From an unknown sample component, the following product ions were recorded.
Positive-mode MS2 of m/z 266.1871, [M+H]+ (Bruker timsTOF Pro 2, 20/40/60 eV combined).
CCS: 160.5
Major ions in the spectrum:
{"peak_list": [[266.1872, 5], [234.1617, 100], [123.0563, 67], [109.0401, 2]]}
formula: C14H23N3O2
smiles: COCc1nn(C)cc1C(=O)N1CCCCCCC1
